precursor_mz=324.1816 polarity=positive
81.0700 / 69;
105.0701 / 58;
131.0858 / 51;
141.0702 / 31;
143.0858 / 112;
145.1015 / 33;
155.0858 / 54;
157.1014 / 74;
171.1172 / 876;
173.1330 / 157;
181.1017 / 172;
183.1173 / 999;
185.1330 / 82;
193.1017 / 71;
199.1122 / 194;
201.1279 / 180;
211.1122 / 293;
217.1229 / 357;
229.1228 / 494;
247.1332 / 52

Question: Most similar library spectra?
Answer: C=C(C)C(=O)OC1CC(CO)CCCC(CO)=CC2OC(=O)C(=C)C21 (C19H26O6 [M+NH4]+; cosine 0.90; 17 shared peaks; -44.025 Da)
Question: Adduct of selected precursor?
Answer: [M+NH4]+
Question: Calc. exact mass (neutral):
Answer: 306.1467
Question: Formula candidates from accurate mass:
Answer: C8H16F2N10O (+0.4 ppm), C17H22O5 (+3.4 ppm), C11H15FN10 (+4.1 ppm); 14 CHNOPSFCl formulas within 5 ppm
Question: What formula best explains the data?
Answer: C17H22O5
Question: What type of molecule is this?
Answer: Terpene lactones
Question: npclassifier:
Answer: Terpenoids / Sesquiterpenoids
Question: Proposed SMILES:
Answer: C=C1C(=O)OC2C=C(COC(C)=O)CCC=C(CO)CCC12
Question: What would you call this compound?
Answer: Perymeniolide
Question: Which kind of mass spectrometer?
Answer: Orbitrap ID-X
Question: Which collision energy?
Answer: NCE 20
